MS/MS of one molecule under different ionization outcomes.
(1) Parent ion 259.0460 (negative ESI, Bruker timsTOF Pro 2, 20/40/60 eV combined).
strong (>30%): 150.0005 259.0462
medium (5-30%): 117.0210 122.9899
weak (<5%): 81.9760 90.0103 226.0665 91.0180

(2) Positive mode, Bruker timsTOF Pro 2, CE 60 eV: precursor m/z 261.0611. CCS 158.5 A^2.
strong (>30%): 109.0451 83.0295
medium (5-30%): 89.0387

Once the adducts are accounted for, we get 260.0533 from 259.0460 as [M-H]-; 260.0538 from 261.0611 as [M+H]+.
{"formula": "C12H9FN4S", "fragments": "from the [M-H]- precursor, 150.0005 C5H2N4S-; 117.0210 C5HN4-", "smiles": "Fc1cccc(CSc2ncnc3[nH]cnc23)c1"}
